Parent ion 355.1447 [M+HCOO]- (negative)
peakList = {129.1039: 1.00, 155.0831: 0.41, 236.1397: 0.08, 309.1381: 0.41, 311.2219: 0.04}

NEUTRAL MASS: 310.1463
FORMULA: C14H22N4O2S
GROUPS: amide, urea, thiazole
SMILES: CC(C)CNC(=O)CNC(=O)NC(c1nccs1)C1CC1
NAME: 2-({[cyclopropyl(1,3-thiazol-2-yl)methyl]carbamoyl}amino)-N-(2-methylpropyl)acetamide
INSTRUMENT: Bruker timsTOF Pro 2
COLLISION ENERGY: 20 eV
CCS: 184.6
